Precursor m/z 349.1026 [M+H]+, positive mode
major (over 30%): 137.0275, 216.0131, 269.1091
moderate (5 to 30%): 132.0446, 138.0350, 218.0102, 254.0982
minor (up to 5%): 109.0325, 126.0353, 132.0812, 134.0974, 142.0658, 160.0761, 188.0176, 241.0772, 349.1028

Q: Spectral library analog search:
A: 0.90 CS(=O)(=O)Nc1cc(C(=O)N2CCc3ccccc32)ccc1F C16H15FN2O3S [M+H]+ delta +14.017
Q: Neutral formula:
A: C17H17FN2O3S
Q: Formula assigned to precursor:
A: C17H18FN2O3S+
Q: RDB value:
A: 10
Q: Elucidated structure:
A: CS(=O)(=O)Nc1cc(C(=O)N2CCCc3ccccc32)ccc1F
Q: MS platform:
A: Bruker timsTOF Pro 2
Q: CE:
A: 40 eV
Q: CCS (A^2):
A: 175.1
